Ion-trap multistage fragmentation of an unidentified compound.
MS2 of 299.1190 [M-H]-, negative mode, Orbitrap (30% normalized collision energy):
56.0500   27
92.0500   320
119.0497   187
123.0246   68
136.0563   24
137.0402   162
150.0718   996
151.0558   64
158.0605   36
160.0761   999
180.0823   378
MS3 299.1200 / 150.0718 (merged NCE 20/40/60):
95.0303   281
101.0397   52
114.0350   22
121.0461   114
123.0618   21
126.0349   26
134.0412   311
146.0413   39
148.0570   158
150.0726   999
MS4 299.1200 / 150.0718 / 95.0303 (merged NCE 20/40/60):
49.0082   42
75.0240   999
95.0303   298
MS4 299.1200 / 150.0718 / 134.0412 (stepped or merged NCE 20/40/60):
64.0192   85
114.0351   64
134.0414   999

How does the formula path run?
C17H16FN2O2-, minus C8H7NO2 gives C9H9FN-, minus C3H5N gives C6H4F-
C17H16FN2O2-, minus C8H7NO2 gives C9H9FN-, minus CH4 gives C8H5FN-
- Proposed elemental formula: C17H17FN2O2
- Suggested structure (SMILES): C1COC(c2ccc(F)cc2)CN1C(=O)Nc1ccccc1
